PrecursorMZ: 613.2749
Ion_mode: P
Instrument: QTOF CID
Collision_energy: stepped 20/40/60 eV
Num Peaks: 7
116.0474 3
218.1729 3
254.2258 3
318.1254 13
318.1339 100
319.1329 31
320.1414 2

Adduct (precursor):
[2M+Na]+
Based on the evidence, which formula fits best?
C16H17N5O
Structure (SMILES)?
Cc1nc(C(=O)N2CCCC2Cn2cccn2)ccc1C#N
